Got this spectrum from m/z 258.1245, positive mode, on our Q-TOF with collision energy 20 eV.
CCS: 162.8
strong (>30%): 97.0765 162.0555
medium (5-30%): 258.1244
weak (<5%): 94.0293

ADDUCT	[M+H]+
FORMULA	C14H15N3O2
FRAGMENTS	162.0555 C9H8NO2+, 97.0765 C5H9N2+, 94.0293 C5H4NO+
SMILES	Cc1ncn(Cc2nc(-c3ccco3)oc2C)c1C
